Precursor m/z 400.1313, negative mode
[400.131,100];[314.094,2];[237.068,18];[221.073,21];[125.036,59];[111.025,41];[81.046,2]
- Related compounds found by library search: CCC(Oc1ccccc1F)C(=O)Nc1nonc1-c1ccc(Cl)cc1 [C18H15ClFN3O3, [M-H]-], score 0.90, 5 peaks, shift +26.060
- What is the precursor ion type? [M-H]-
- Neutral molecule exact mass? 401.1387
- Based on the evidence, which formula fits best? C20H20FN3O5
- Fragmentation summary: 111.025 C6H4FO-
- Proposed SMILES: CCC(Oc1ccc(F)cc1)C(=O)Nc1nonc1-c1ccc(OC)c(OC)c1
- Which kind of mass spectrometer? Bruker timsTOF Pro 2
- Energy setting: 20 eV
- Collision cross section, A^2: 188.1
